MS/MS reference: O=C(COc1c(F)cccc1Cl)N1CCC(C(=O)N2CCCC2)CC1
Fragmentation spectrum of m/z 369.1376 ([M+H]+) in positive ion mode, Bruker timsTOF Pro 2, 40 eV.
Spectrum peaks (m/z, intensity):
72.0819 90
82.0661 87
83.0745 60
84.0817 199
96.0812 43
97.0895 83
110.0607 53
112.0761 95
124.0768 156
125.0846 167
126.0923 999
139.1008 45
140.1082 53
152.1075 46
159.0017 180
166.1237 76
181.1345 136
242.0755 110
270.0702 195
282.0704 46
CCS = 184.2
